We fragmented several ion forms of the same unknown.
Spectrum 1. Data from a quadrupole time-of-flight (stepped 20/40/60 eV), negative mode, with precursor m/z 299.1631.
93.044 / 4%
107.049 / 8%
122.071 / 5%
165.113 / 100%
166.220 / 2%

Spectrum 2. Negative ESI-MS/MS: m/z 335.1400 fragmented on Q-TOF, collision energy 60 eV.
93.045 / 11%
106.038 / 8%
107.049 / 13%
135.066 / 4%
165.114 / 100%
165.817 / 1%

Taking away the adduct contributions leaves 300.1704 from 299.1631 as [M-H]-, 300.1706 from 335.1400 as [M+Cl]-.
- Deduce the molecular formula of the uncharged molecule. C15H20N6O
- Identify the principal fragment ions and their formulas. from the [M-H]- precursor, 165.113 C8H13N4-, 122.071 C6H8N3-, 93.044 C5H5N2-
- Please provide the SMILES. Cc1cncc(NC(=O)N2CCN(C)C(c3ncc[nH]3)C2)c1
